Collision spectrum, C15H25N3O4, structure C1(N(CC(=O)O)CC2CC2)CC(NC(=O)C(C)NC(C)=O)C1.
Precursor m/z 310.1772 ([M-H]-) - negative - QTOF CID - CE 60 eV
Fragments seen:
87.057 100
113.072 19
128.070 10
CCS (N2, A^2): 173.5
